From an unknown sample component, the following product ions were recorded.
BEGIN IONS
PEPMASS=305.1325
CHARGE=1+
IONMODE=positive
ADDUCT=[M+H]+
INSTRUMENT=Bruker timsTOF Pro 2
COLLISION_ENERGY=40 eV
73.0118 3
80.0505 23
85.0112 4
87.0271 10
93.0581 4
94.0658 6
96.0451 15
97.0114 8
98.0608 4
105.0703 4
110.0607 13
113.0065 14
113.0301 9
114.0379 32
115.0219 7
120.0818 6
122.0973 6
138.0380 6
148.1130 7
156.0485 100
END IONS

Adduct [M+H]+ -> M = 305.1325 - 1.0073 = 304.1252 Da
10 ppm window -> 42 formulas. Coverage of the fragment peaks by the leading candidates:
C13H21FN2O3S -1.5 ppm, 91%
C16H20N2O2S +2.2 ppm, 91%
C9H17FN8OS +7.3 ppm, 91%
C13H24N2O2S2 -8.9 ppm, 91%
C16H20N2O2S or C13H24N2O2S2? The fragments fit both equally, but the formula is C16H20N2O2S (+2.2 ppm, RDBE 8).
Fragment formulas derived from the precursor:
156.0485 C7H10NOS+, loss of C9H11NO
114.0379 C5H8NS+, loss of C11H13NO2
113.0301 C5H7NS+, loss of C11H14NO2
113.0065 C5H5OS+, loss of C11H16N2O
96.0451 C5H6NO+, loss of C11H15NOS
87.0271 C4H7S+, loss of C12H14N2O2
80.0505 C5H6N+, loss of C11H15NO2S
Identity: N-ethyl-2-{[(5-methyl-1,2-oxazol-3-yl)methyl]sulfanyl}-N-phenylpropanamide, C16H20N2O2S, structure CCN(C(=O)C(C)SCc1cc(C)on1)c1ccccc1.
